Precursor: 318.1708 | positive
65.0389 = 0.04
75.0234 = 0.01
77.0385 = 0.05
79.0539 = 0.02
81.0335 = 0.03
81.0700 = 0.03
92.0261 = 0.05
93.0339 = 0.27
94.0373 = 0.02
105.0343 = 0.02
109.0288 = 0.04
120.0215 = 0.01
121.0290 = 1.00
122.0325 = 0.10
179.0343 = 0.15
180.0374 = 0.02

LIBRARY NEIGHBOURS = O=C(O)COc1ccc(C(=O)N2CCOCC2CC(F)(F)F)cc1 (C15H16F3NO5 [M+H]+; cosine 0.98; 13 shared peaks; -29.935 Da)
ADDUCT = [M+H]+
CANDIDATE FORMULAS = C13H26F3NO2S (-0.4 ppm), C9H25FN5O4P (+2.2 ppm), C18H23NO4 (+2.6 ppm), C8H21F2N7O4 (+3.8 ppm), C11H20FN7O3 (+7.4 ppm); 25 CHNOPSFCl formulas within 10 ppm
FORMULA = C18H23NO4
FRAGMENTS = 179.0343 C9H7O4+; 121.0290 C7H5O2+; 93.0339 C6H5O+
DIAGNOSTIC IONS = 105.0343 = benzoyl, 77.0385 = phenyl
SMILES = CC=CCC1CCCN(C(=O)c2ccc(OCC(=O)O)cc2)C1
INSTRUMENT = Bruker timsTOF Pro 2
COLLISION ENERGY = 60 eV
CCS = 177.9
